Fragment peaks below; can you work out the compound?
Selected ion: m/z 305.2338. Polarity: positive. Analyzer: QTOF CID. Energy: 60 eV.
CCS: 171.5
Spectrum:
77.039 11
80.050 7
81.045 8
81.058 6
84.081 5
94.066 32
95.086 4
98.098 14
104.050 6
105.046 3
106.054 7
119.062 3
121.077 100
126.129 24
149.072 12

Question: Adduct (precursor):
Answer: [M+H]+
Question: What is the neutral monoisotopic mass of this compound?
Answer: 304.2263
Question: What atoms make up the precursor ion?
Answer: C17H29N4O+
Question: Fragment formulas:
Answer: 149.072 C8H9N2O+, 126.129 C8H16N+, 121.077 C7H9N2+, 106.054 C6H6N2+, 98.098 C6H12N+, 94.066 C6H8N+, 81.045 C4H5N2+, 77.039 C6H5+
Question: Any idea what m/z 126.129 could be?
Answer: C8H16N+
Question: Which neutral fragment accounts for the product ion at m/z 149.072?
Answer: C9H20N2
Question: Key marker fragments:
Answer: 84.081 = tetrahydropyridinium (piperidine type)
Question: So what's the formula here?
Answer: C17H28N4O
Question: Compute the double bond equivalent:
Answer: 6
Question: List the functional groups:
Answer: amide, tertiary amine, piperidine, pyrazole
Question: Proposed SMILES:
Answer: CN(CCC1CCCCN1C)C(=O)C1CCc2[nH]ncc2C1
